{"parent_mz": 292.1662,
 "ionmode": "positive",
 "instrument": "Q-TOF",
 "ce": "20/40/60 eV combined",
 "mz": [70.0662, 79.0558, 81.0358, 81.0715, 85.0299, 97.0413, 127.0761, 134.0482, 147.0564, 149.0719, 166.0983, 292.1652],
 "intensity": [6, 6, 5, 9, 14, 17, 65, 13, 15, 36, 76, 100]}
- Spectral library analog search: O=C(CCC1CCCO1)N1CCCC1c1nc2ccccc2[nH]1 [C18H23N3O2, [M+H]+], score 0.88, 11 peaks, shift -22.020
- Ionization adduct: [M+H]+
- Neutral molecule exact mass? 291.1583
- Candidate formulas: C12H22FN3O4 (-1.8 ppm), C15H21N3O3 (+2.2 ppm), C10H22ClN7O (+5.1 ppm), C15H21F4N (-7.2 ppm); 14 CHNOPSFCl formulas within 10 ppm
- Empirical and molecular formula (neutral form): C15H21N3O3
- Can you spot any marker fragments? 70.0662 = pyrrolinium (proline/pyrrolidine immonium)
- SMILES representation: O=C(CCC1CCCO1)N1CCCC1c1ccc(O)nn1
